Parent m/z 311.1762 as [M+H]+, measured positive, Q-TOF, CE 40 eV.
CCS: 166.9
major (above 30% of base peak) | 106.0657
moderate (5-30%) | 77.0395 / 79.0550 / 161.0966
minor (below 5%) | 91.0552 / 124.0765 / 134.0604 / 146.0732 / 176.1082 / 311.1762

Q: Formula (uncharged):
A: C19H22N2O2
Q: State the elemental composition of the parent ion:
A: C19H23N2O2+
Q: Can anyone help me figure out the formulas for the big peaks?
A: 161.0966 C11H13O+, 106.0657 C7H8N+, 79.0550 C6H7+, 77.0395 C6H5+
Q: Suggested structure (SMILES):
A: CCc1cccc(C(=O)N2CCc3ccc(OC)cc3CC2)n1
Q: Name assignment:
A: 3-(6-ethylpyridine-2-carbonyl)-7-methoxy-2,3,4,5-tetrahydro-1H-3-benzazepine
